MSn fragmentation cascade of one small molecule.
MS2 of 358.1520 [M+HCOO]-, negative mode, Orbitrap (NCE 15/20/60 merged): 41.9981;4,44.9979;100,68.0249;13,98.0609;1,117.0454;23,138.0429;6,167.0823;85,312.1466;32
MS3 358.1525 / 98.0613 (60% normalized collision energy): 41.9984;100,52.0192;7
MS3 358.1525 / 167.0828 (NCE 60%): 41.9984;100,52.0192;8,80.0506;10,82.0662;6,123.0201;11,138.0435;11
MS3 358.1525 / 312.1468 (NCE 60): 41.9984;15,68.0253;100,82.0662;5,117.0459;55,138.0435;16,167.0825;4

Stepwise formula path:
C17H20N5O4-, minus C12H12N4O3 gives C5H8NO-
C17H20N5O4-, minus C9H9N3O2 gives C8H11N2O2-
C17H20N5O4-, minus CH2O2 gives C16H18N5O2-
Formula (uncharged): C16H19N5O2. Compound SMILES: CNC(=O)C1CCCCN1C(=O)c1ccc(-n2cnnc2)cc1.
